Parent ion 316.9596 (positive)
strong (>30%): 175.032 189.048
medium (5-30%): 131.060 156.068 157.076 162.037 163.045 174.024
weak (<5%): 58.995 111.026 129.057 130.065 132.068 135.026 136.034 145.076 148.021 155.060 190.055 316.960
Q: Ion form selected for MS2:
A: [M+H]+
Q: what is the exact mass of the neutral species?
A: 315.9531
Q: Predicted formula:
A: C10H9IN2S
Q: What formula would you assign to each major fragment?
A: 190.055 C10H10N2S+; 189.048 C10H9N2S+; 175.032 C9H7N2S+; 174.024 C9H6N2S+
Q: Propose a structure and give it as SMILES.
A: Cc1sc(C)c(-c2ccncn2)c1I
Q: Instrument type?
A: Orbitrap ID-X
Q: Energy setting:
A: NCE 60
